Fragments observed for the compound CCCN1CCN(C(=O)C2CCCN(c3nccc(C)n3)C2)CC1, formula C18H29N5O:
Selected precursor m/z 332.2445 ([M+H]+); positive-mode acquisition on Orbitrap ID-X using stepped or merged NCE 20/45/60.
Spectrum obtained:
m/z,Height,Annotation
111.0551,6,C5H7N2O+
122.0711,16,C6H8N3+
129.1386,9,C7H17N2+
136.0868,4,C7H10N3+
148.0868,24,C8H10N3+
176.1183,89,C10H14N3+
204.1132,30,C11H14N3O+
332.2443,100,C18H30N5O+
